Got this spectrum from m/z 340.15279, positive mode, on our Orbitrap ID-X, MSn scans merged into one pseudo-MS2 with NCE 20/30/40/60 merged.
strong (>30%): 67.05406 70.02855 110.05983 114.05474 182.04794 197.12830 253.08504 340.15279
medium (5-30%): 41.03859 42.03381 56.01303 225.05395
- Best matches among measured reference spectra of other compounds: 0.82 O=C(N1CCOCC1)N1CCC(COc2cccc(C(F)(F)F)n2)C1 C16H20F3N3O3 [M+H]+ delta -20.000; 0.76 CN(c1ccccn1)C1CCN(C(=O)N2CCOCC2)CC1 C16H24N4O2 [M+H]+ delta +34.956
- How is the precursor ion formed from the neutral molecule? [M+H]+
- State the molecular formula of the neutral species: C15H22ClN5O2
- Note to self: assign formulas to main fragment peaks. 253.08504 C11H14ClN4O+; 197.12830 C10H17N2O2+; 67.05406 C5H7+
- Unsaturation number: 7
- Structural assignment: CN(c1ncc(Cl)cn1)C1CCN(C(=O)N2CCOCC2)CC1
